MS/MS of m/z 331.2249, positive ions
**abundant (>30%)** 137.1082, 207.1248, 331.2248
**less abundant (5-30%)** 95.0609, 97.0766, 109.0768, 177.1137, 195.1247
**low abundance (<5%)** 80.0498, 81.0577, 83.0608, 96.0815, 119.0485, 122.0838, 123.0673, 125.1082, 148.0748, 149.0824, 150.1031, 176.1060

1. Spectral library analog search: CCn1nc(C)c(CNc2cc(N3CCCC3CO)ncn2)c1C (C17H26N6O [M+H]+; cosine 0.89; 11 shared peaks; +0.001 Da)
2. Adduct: [M+H]+
3. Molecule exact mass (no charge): 330.2168
4. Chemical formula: C17H26N6O
5. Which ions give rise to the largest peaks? 207.1248 C10H15N4O+, 195.1247 C9H15N4O+, 137.1082 C8H13N2+
6. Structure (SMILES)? CC(C)c1nn(C)cc1CNc1cc(N2CCCC2CO)ncn1
7. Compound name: {1-[6-({[1-methyl-3-(propan-2-yl)-1H-pyrazol-4-yl]methyl}amino)pyrimidin-4-yl]pyrrolidin-2-yl}methanol
8. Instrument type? Bruker timsTOF Pro 2
9. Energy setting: stepped 20/40/60 eV
10. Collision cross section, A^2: 187.4
